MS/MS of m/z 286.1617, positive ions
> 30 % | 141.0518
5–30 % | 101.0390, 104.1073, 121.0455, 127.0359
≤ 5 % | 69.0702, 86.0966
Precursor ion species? [M+H]+
Formula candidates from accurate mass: C15H21F2NO2 (+1.4 ppm), C12H22F3NO3 (-2.6 ppm), C9H23N3O7 (+2.9 ppm), C21H19N (+9.4 ppm); 15 CHNOPSFCl formulas within 10 ppm
Q: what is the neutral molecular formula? C15H21F2NO2
Proposed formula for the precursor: C15H22F2NO2+
Major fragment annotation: 141.0518 C8H7F2+; 127.0359 C7H5F2+; 104.1073 C5H14NO+; 101.0390 C8H5+; 69.0702 C5H9+
Propose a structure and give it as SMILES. CC(CC(=O)NC(CO)C(C)C)c1ccc(F)cc1F
MS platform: Bruker timsTOF Pro 2
Collision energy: 40 eV
Collision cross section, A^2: 160.4
